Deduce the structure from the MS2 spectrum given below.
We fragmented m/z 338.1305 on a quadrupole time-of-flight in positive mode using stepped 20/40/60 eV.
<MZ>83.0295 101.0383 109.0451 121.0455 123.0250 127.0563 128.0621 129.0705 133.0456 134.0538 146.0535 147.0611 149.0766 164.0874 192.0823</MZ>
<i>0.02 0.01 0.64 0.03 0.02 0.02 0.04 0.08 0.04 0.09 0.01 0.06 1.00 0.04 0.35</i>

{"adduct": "[M+H]+", "neutral_mass": "337.1227", "precursor_ion": "C19H17FN3O2+", "fragments": "192.0823 C11H11FNO+; 149.0766 C10H10F+; 109.0451 C7H6F+", "diagnostic_ions": "109.0451 = fluorobenzyl", "formula": "C19H16FN3O2", "rdbe": "13", "groups": "amide, nitrile, benzene ring, pyrrolidine, aryl fluoride", "smiles": "N#Cc1cccc(NC(=O)C(=O)N2CCC(c3cccc(F)c3)C2)c1"}
